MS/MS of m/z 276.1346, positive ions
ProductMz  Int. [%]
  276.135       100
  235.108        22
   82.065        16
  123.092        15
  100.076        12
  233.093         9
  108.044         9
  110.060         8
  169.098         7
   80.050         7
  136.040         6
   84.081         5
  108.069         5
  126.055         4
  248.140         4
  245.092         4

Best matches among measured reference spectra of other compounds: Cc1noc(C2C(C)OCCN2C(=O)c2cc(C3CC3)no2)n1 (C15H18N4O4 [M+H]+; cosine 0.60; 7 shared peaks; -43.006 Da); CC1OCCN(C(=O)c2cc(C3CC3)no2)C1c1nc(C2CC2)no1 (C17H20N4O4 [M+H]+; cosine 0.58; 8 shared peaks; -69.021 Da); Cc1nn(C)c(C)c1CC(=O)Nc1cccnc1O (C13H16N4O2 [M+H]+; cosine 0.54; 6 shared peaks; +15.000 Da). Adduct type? [M+H-CH3OH]+. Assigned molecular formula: C15H21N3O4. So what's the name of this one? 1-(3-cyclopropyl-1,2-oxazole-5-carbonyl)-2-(methoxymethyl)-N-methylpyrrolidine-2-carboxamide. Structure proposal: CNC(=O)C1(COC)CCCN1C(=O)c1cc(C2CC2)no1. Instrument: Bruker timsTOF Pro 2. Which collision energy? 20/40/60 eV combined. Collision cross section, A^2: 164.2.
